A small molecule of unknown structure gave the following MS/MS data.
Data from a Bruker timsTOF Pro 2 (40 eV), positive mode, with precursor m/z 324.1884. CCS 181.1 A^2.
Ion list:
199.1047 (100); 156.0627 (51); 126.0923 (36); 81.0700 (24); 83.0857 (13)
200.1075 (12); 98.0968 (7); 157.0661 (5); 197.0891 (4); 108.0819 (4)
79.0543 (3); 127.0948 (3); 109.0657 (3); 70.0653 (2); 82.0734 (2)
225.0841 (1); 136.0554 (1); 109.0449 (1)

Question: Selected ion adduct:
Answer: [M+H]+
Question: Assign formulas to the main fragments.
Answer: 199.1047 C10H13F2N2+, 156.0627 C8H8F2N+, 126.0923 C7H12NO+
Question: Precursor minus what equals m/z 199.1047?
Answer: C7H11NO
Question: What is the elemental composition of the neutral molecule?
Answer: C17H23F2N3O
Question: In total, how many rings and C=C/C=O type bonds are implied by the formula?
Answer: 7
Question: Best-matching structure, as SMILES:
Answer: NC1CCCC(C(=O)N2CCN(c3cc(F)ccc3F)CC2)C1
